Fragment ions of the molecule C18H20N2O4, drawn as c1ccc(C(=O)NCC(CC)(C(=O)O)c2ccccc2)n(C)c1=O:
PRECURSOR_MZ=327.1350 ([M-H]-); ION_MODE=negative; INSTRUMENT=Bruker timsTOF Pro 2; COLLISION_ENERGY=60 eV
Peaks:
STRONG, 30-100%: 108.0455 [C6H6NO-]
MEDIUM, 5-30%: 80.0265 [C5H4O-], 81.0341 [C5H5O-], 93.0227 [C5H3NO-]
WEAK, 0-5%: 78.0344 [C5H4N-]
CCS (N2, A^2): 246.9
